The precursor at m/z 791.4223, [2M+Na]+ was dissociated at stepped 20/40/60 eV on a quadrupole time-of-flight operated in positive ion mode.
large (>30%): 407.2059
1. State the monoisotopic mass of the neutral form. 384.2161
2. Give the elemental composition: C21H28N4O3
